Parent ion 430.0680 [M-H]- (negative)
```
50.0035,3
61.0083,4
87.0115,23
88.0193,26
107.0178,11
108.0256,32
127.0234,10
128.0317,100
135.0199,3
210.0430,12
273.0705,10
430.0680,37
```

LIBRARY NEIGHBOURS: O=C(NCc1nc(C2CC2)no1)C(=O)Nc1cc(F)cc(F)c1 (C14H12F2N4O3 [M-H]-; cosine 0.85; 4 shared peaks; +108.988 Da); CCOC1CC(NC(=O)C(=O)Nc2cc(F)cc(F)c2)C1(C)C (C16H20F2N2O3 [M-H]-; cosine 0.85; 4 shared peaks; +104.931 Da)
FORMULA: C20H15F2N3O4S
FRAGMENTS: 128.0317 C6H4F2N-; 108.0256 C6H3FN-; 88.0193 C6H2N-
SMILES: C(C)N1C(=O)c2cc(S(=O)(=O)Nc3cc(F)ccc3F)ccc2Oc2cccnc21
INSTRUMENT: Orbitrap ID-X, MSn scans merged into one pseudo-MS2
COLLISION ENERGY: stepped or merged NCE 20/40/60
